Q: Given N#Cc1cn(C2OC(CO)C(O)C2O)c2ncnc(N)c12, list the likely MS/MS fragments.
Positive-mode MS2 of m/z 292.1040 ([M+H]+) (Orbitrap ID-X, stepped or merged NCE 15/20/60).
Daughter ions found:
57.033, 0.03 | 133.050, 0.03 | 143.035, 0.05 | 160.062, 1.00 | 161.046, 0.03 | 292.105, 0.06
